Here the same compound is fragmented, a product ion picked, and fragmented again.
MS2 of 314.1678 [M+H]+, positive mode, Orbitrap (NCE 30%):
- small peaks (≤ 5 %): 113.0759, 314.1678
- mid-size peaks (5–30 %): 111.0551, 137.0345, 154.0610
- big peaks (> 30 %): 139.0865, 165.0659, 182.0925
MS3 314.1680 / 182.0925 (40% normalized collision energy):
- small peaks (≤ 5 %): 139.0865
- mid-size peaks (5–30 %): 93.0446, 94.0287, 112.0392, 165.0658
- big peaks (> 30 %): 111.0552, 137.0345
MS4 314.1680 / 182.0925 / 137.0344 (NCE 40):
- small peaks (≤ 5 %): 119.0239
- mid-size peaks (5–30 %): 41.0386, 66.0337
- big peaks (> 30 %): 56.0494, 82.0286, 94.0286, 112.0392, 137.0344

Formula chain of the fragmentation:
C15H22F2N3O2+, minus C7H10F2 gives C8H12N3O2+, minus C2H7N gives C6H5N2O2+
- Formula: C15H21F2N3O2
- Predicted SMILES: CCOc1cccc(NC(=O)NC2(C)CCC(F)(F)CC2)n1
